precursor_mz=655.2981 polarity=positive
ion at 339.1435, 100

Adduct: [2M+Na]+
Neutral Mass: 316.1535
Formula: C16H20N4O3
Groups: methoxy; nitrile; urea; carbamate; benzene ring; piperidine
Smiles: O=C(NCc1ccc(C#N)cc1)NC1CCCN(C(=O)OC)C1
Instrument: Bruker timsTOF Pro 2
Collision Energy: 60 eV
Ccs: 241.0
